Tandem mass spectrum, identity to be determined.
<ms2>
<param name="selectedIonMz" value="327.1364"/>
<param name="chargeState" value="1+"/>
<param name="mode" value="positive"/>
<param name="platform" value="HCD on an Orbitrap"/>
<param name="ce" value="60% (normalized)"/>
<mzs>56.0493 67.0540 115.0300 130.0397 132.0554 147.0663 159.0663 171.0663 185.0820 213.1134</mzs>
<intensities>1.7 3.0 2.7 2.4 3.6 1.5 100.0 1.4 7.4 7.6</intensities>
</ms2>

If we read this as [M+H]+, the neutral should be 327.1364 - 1.0073 = 326.1291 Da.
Mass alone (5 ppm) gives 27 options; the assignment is C16H15FN6O, error 0.0 ppm, RDBE 12.
Product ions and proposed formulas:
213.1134 C12H13N4+, loss of C4H3FN2O
185.0820 C10H9N4+, loss of C6H7FN2O
159.0663 C8H7N4+, loss of C8H9FN2O
132.0554 C7H6N3+, loss of C9H10FN3O
Which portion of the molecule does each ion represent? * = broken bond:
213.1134 *C1CCN(c2ncnc3ncccc23)CC1
132.0554 *c1ncnc2ncccc12
Confirmed: Fc1cnc(OC2CCN(c3ncnc4ncccc34)CC2)nc1 (C16H15FN6O).
